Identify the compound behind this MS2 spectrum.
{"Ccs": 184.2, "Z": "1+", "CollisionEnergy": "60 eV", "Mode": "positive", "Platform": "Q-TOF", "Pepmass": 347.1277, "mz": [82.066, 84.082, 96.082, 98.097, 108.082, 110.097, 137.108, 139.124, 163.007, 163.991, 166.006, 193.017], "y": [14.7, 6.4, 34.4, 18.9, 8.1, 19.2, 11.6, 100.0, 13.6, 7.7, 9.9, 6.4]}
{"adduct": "[M+H]+", "formula": "C17H19ClN4O2", "smiles": "O=C1CN(Cc2nc3ccc(Cl)cc3c(=O)[nH]2)CC2CCCCN12"}
